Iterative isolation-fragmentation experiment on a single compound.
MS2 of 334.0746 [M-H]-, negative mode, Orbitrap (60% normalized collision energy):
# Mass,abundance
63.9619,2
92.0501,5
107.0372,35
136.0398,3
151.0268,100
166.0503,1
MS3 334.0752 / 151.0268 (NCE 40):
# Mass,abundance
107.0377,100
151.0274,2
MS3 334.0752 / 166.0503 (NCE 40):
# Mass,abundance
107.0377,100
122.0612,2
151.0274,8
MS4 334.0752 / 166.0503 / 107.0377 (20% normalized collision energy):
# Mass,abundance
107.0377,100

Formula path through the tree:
C16H16NO5S-, minus C9H11O2S gives C7H5NO3-
C16H16NO5S-, minus C8H8O2S gives C8H8NO3-, minus C2H3O2 gives C6H5NO-
Formula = C16H17NO5S
Smiles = O(C)c1ccc(C(=O)O)cc1NS(=O)(=O)CCc1ccccc1
